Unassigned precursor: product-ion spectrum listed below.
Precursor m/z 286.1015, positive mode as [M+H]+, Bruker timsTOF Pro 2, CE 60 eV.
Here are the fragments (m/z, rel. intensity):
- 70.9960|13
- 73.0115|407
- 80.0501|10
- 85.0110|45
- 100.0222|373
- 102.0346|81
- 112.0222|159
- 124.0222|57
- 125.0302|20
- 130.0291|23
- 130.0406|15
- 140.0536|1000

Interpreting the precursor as [M+H]+ gives M = 286.1015 - 1.0073, i.e. 285.0942 Da.
Taking C15H15N3OS from the 30 candidates at 10 ppm (+2.2 ppm error, RDBE 10).
Here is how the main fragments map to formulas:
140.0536 C7H10NS+, loss of C8H6N2O
124.0222 C6H6NS+, loss of C9H10N2O
102.0346 C7H4N+, loss of C8H12N2OS
100.0222 C4H6NS+, loss of C11H10N2O
Explained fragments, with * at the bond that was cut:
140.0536 *C(C)(C)c1ncc(C)s1
102.0346 *c1cccc(C#N)c1
100.0222 *c1ncc(C)s1
Record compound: 3-cyano-N-[2-(5-methyl-1,3-thiazol-2-yl)propan-2-yl]benzamide [C15H15N3OS] Cc1cnc(C(C)(C)NC(=O)c2cccc(C#N)c2)s1
